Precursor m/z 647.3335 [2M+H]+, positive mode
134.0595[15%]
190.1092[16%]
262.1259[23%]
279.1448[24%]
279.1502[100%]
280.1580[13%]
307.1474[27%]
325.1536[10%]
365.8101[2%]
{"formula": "C19H21N3O2", "rdbe": "11", "smiles": "CC1CC(C(N)=O)c2ccccc2N1Cc1ccc(C(N)=O)cc1", "instrument": "Bruker timsTOF Pro 2", "collision_energy": "60 eV", "ccs": "244.8"}
